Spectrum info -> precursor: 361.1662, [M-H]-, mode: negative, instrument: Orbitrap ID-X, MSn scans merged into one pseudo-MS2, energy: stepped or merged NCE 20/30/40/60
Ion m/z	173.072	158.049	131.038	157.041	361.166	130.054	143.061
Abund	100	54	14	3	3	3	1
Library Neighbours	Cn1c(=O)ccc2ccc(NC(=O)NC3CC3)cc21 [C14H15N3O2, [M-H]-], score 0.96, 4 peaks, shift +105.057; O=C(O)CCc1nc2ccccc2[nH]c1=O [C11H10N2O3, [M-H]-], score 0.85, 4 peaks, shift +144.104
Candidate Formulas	C12H28ClFN4O5 (+0.7 ppm), C13H23F5N4O2 (-1.8 ppm), C21H22N4O2 (-2.2 ppm), C16H30F4S2 (+2.7 ppm); 34 CHNOPSFCl formulas within 5 ppm
Formula	C21H22N4O2
Fragments	173.072 C10H9N2O-, 158.049 C9H6N2O-, 157.041 C9H5N2O-
Smiles	c1ccc2c(c1)CCN2CCNC(=O)Nc1ccc2ccc(=O)n(C)c2c1
